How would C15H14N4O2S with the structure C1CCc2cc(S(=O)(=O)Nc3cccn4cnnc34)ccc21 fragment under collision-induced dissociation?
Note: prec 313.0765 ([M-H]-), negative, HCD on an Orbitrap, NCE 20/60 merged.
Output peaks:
[63.9620|157, 93.0202|43, 105.0328|165, 132.0438|63, 132.0562|85, 133.0515|205, 133.0650|27, 180.0116|41, 181.0324|173, 197.1078|52, 313.0764|1000]
